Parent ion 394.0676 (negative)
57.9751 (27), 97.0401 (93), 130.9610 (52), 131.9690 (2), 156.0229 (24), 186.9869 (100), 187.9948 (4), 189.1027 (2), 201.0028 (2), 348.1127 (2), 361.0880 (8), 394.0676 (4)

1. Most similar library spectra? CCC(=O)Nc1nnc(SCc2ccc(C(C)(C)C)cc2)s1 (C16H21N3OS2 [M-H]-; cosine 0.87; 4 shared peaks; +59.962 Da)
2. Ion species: [M-H]-
3. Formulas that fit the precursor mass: C12H15F6N3O3S (+2.6 ppm), C11H21Cl2F2N5O2S (-3.1 ppm), C20H17N3O2S2 (-3.4 ppm), C15H21Cl2FN3O2P (+4.1 ppm); 96 CHNOPSFCl formulas within 5 ppm
4. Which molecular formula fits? C20H17N3O2S2
5. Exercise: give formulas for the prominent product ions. 187.9948 C5H6N3OS2-, 156.0229 C5H6N3OS-, 130.9610 C2HN3S2-
6. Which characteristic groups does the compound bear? amide; ketone; thioether; benzene ring
7. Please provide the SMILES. CCC(=O)Nc1nnc(SCC(=O)c2ccc3c(c2)Cc2ccccc2-3)s1
8. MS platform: Orbitrap ID-X
9. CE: NCE 30%
